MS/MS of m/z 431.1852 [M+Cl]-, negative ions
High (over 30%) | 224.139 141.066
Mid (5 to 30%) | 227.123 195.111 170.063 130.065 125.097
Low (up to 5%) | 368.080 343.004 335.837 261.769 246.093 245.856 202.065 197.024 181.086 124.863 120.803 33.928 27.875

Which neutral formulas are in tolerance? C22H28N4O3 (-0.9 ppm), C15H25FN10O2 (+3.0 ppm), C22H31ClF2N2 (+3.6 ppm), C12H29FN10O2S (-5.5 ppm), C23H26F2N4 (+8.2 ppm); 63 CHNOPSFCl formulas within 10 ppm. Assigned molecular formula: C22H28N4O3. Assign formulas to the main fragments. 224.139 C11H18N3O2-; 170.063 C11H8NO-; 141.066 C6H9N2O2-; 130.065 C9H8N-. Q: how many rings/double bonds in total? 11. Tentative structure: Cc1cn(CC(=O)N(CCNC(=O)C2CCC(=O)N2C)C2CC2)c2ccccc12. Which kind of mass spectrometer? Bruker timsTOF Pro 2. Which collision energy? 60 eV. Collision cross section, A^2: 206.5.
